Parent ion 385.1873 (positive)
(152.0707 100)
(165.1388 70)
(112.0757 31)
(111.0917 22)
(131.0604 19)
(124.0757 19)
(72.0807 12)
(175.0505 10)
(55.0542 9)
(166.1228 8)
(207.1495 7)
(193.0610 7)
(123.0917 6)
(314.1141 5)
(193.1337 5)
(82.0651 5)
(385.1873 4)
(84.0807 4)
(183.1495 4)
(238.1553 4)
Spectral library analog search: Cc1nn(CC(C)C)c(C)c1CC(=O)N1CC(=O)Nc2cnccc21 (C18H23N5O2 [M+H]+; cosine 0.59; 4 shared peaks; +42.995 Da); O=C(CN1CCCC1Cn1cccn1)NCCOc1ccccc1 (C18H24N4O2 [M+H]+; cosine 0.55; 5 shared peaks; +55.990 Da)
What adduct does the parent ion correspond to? [M+H]+
Formula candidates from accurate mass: C12H26ClFN8O3 (0.0 ppm), C20H24N4O4 (+0.7 ppm), C13H24N10O2S (-1.1 ppm), C10H25FN10O3S (-4.1 ppm); 41 CHNOPSFCl formulas within 5 ppm
What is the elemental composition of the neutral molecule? C20H24N4O4
In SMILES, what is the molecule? O=c1oc(-c2ccccc2)nn1CC(=O)N1CCCC(C(=O)NCC2CC2)C1
MS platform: Orbitrap ID-X
Which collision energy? 30% (normalized)
